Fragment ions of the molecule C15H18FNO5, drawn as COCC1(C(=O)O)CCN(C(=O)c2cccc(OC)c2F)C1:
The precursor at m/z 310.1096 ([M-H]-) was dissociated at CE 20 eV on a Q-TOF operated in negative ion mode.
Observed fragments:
95.030 ... 31 "C6H4F-"
108.046 ... 91
125.041 ... 445 "C7H6FO-"
198.057 ... 32
199.064 ... 1000 "C12H9NO2-"
204.084 ... 142 "C12H11FNO-"
214.087 ... 103 "C13H12NO2-"
234.094 ... 427 "C13H13FNO2-"
266.121 ... 152 "C14H17FNO3-"
310.111 ... 679 "C15H17FNO5-"
Ion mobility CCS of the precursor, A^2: 175.4
